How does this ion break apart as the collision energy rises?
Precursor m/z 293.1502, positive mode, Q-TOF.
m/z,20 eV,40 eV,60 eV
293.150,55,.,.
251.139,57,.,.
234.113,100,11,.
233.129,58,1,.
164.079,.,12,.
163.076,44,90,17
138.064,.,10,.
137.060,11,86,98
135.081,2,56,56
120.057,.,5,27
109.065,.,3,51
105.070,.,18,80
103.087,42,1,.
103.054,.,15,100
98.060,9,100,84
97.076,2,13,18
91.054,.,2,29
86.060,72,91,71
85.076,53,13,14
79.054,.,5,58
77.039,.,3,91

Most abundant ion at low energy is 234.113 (C13H16NO3+); at high energy it is 103.054 (C8H7+).
{"adduct": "[M+H]+", "fragments": "251.139 C13H19N2O3+, 234.113 C13H16NO3+, 233.129 C13H17N2O2+, 163.076 C10H11O2+, 137.060 C8H9O2+, 135.081 C9H11O+, 120.057 C8H8O+, 109.065 C7H9O+", "formula": "C15H20N2O4", "smiles": "COc1ccc2c(c1)OCC(C(=O)NCCNC(C)=O)C2", "name": "N-{2-[(7-methoxy-3,4-dihydro-2H-1-benzopyran-3-yl)formamido]ethyl}acetamide"}
